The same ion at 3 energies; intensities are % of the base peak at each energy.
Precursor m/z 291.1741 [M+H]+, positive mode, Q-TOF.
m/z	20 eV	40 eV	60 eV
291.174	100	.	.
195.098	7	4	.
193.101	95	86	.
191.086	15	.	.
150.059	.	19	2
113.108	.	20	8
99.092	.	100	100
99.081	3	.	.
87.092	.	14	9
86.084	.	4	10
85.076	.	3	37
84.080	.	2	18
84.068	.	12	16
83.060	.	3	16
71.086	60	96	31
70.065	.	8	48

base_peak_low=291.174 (C13H27N2O3S+); base_peak_high=99.092 (C5H11N2+)
Fragments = 193.101 C7H17N2O2S+, 191.086 C7H15N2O2S+, 150.059 C5H12NO2S+, 113.108 C6H13N2+, 99.092 C5H11N2+, 87.092 C4H11N2+, 86.084 C4H10N2+, 85.076 C4H9N2+
Formula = C13H26N2O3S
Name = 1-[4-(2-methanesulfonylethyl)piperazin-1-yl]-2,2-dimethylbutan-1-one
Smiles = C(CN1CCN(C(=O)C(C)(C)CC)CC1)S(C)(=O)=O
